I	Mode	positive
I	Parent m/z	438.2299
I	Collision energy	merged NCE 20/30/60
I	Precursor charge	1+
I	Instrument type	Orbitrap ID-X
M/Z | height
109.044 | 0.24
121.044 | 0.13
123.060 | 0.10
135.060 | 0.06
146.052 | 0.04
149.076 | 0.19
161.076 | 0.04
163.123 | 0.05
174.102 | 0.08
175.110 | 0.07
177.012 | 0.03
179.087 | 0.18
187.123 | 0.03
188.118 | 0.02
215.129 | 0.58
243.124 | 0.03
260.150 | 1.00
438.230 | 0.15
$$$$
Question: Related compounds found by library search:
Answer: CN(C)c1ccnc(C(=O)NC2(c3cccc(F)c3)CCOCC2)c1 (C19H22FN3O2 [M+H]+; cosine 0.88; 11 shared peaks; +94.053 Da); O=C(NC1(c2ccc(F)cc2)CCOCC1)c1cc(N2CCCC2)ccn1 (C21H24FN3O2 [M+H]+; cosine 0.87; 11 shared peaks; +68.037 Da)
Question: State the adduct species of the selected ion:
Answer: [M+H]+
Question: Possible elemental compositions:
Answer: C24H28FN5O2 (-0.2 ppm), C19H28F5N5O (+2.8 ppm), C19H31N7O3S (+3.9 ppm); 49 CHNOPSFCl formulas within 5 ppm
Question: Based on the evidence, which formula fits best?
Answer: C24H28FN5O2
Question: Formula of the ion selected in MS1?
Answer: C24H29FN5O2+
Question: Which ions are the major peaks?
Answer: 260.150 C13H18N5O+; 215.129 C12H15N4+; 179.087 C11H12FO+; 149.076 C10H10F+; 135.060 C9H8F+; 123.060 C8H8F+; 121.044 C8H6F+; 109.044 C7H6F+
Question: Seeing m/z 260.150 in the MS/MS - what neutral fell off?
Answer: C11H11FO
Question: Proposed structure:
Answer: Cc1cc(C)nc(-n2nc(C)c(CC(=O)NC3(c4ccc(F)cc4)CCOCC3)c2C)n1
